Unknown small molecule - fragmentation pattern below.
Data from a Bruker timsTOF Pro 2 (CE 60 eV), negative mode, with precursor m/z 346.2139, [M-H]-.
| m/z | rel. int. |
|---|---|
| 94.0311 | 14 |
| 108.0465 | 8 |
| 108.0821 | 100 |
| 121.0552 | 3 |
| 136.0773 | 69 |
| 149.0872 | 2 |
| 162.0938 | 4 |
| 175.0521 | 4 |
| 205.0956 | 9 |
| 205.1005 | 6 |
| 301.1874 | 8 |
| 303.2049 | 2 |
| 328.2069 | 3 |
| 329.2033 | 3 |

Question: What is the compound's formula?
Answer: C19H29N3O3
Question: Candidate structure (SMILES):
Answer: CC(C)c1cc(C(=O)N2CCCC(CC(C)(C)C(N)=O)C2)cc(O)n1
